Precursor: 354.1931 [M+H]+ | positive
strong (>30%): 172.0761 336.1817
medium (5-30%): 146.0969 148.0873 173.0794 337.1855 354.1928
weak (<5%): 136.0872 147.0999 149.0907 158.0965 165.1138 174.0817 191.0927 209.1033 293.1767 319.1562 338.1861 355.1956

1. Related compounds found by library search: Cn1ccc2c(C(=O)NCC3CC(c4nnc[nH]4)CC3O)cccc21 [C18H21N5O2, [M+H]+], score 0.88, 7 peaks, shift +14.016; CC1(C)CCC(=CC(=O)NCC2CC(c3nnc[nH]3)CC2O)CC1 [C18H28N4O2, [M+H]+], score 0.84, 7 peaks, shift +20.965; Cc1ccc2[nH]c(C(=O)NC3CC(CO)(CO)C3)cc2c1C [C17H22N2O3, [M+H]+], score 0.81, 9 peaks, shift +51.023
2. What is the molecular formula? C19H23N5O2
3. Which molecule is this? 1-ethyl-N-{[(1S,2S,4R)-2-hydroxy-4-(4H-1,2,4-triazol-3-yl)cyclopentyl]methyl}-1H-indole-2-carboxamide
4. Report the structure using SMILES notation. CCn1c(C(=O)NCC2CC(c3nnc[nH]3)CC2O)cc2ccccc21
5. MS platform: Bruker timsTOF Pro 2
6. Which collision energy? 20 eV
7. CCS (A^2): 189.8
